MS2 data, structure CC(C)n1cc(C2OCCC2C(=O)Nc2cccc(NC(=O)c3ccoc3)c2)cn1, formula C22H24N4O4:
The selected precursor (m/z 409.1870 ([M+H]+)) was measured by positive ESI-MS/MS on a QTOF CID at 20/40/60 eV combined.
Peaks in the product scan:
ABUNDANT (> 30 %): 95.013 [C5H3O2+] / 281.093 [C16H13N2O3+] / 299.103 [C16H15N2O4+] / 409.188 [C22H25N4O4+] | LESS ABUNDANT (5–30 %): 121.077 [C7H9N2+] / 139.088 [C7H11N2O+] / 181.135 [C10H17N2O+] / 187.089 [C11H11N2O+] / 188.072 [C11H10NO2+] / 213.067 [C12H9N2O2+] / 229.062 [C12H9N2O3+] / 323.151 [C18H19N4O2+] / 349.130 [C19H17N4O3+] / 391.178 [C22H23N4O3+] | LOW ABUNDANCE (≤ 5 %): 81.045 [C4H5N2+] / 94.066 [C6H8N+] / 111.092 [C6H11N2+] / 195.056 [C12H7N2O+] / 203.083 [C11H11N2O2+] / 207.114 [C11H15N2O2+]
